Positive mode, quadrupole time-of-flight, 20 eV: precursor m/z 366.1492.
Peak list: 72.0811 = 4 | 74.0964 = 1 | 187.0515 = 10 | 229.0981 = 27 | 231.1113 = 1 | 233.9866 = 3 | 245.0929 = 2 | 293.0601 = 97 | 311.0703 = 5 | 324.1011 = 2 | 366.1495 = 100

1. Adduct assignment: [M+H]+
2. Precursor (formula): C17H24N3O4S+
3. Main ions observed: 293.0601 C13H13N2O4S+; 229.0981 C13H13N2O2+; 187.0515 C10H7N2O2+; 72.0811 C4H10N+
4. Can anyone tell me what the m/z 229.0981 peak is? C13H13N2O2+
5. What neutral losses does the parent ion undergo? C4H11N (diethylamine) to 293.0601
6. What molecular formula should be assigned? C17H23N3O4S
7. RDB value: 8
8. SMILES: CCN(CC)S(=O)(=O)c1ccc2nc(O)cc(C(=O)NC(C)C)c2c1
